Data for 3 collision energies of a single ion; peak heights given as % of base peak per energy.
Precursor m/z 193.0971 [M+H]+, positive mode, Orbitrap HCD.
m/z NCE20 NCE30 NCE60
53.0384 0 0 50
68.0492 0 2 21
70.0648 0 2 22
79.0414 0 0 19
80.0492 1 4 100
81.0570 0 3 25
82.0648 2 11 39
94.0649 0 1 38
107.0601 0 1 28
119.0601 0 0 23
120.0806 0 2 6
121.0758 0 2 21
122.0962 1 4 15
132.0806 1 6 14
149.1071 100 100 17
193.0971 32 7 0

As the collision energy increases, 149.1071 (C9H13N2+) gives way to 80.0492 (C5H6N+) as the dominant ion.
Question: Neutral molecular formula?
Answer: C10H12N2O2
Question: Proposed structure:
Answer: O=C(O)c1ccncc1N1CCCC1
